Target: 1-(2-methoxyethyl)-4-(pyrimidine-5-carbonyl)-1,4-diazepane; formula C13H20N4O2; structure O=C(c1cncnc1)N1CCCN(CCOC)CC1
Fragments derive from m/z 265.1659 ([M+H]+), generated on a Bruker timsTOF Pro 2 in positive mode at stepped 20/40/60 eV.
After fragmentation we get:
over 30%: [265.1666 [C13H21N4O2+], 107.0247 [C5H3N2O+]]
5 to 30%: [164.0828 [C8H10N3O+], 233.1408 [C12H17N4O+], 190.0984 [C10H12N3O+], 222.1248 [C11H16N3O2+], 79.0298 [C4H3N2+], 157.1345 [C8H17N2O+]]
Collision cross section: 159.8
